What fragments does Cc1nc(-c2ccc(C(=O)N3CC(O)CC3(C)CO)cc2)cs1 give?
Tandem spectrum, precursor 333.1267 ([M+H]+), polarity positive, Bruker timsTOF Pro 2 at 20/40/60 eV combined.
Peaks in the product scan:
"Ion m/z","abundance (%)"
"89.0394","7"
"114.0919","5"
"133.0112","8"
"159.0142","3"
"173.0300","3"
"174.0380","50"
"202.0330","100"
"315.1167","2"
"333.1272","25"
